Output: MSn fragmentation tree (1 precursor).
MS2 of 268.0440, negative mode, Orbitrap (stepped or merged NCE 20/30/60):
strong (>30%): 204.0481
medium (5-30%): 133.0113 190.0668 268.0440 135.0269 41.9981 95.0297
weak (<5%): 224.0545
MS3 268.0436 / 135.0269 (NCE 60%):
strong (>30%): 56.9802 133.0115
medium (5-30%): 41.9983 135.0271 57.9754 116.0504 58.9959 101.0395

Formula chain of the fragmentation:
C12H11FNO3S-, minus C4H4FNO3 gives C8H7S-
Question: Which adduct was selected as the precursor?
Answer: [M-H]-
Question: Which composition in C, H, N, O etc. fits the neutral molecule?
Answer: C12H12FNO3S
Question: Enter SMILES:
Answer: c1cccc(CC2SCC(C(=O)O)NC2=O)c1F
